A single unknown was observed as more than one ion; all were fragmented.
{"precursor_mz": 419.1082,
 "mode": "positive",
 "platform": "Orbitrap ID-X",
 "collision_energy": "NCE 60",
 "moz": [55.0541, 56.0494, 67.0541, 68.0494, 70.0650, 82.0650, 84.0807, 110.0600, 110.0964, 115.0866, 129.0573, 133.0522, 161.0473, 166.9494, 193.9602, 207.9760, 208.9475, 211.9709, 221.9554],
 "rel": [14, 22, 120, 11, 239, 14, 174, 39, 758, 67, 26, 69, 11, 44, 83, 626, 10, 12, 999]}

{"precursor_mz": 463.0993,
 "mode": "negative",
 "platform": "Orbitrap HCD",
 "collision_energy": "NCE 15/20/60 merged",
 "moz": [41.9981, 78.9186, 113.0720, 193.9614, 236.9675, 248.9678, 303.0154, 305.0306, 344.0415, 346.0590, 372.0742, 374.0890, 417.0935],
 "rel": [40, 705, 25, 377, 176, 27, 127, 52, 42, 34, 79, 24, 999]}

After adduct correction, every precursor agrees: 418.1009 from 419.1082 as [M+H]+, 418.1011 from 463.0993 as [M+HCOO]-.
Based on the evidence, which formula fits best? C19H23BrN4O2
Exercise: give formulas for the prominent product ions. from the [M+HCOO]- precursor, 417.0935 C19H22BrN4O2-, 344.0415 C16H15BrN3O-, 236.9675 C9H6BrN2O-, 193.9614 C8H5BrN-, 78.9186 Br-
Any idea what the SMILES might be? NC(=O)C1CCCN1C1CCN(C(=O)c2cc3c(Br)cccc3[nH]2)CC1
